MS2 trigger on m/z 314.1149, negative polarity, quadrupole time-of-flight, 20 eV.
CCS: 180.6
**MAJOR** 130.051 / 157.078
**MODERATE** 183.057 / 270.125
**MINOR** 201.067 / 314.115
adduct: [M-H]-
neutral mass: 315.1219
precursor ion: C16H16N3O4-
fragments: 270.125 C15H16N3O2-; 183.057 C11H7N2O-; 157.078 C10H9N2-; 130.051 C5H8NO3-
neutral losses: CO2 (carbon dioxide) to 270.125
formula: C16H17N3O4
rdbe: 10
groups: carboxylic acid, amide, benzene ring, morpholine, pyrazole
smiles: C1(C(=O)O)COCCN1C(=O)Cc1ccc(-n2cccn2)cc1
